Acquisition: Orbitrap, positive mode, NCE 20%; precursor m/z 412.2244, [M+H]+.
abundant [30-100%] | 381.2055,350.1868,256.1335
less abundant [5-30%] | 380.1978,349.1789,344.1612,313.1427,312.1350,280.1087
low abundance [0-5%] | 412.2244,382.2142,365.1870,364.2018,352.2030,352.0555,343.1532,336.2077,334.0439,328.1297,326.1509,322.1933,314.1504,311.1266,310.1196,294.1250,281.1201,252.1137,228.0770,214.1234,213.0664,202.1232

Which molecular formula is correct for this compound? C23H29N3O4. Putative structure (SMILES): C=CC(C)(C)C12C=C(OC)C(=O)N3C(C(C)C)C(=O)NC31N(OC)c1ccccc12.
